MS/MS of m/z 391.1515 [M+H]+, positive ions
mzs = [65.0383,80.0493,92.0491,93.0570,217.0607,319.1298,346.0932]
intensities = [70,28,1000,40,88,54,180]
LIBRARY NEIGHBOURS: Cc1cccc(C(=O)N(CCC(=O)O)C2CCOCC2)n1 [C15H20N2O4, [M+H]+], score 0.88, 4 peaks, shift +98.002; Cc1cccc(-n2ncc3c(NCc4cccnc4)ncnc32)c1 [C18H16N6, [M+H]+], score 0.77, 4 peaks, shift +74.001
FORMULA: C20H18N6O3
FRAGMENTS: 346.0932 C18H12N5O3+; 217.0607 C11H9N2O3+; 92.0491 C6H6N+
SMILES: CCn1c(=O)[nH]c2cc(C(=O)Nc3cnn(Cc4cccnc4)c3)ccc2c1=O
INSTRUMENT: Orbitrap ID-X
COLLISION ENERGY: NCE 45
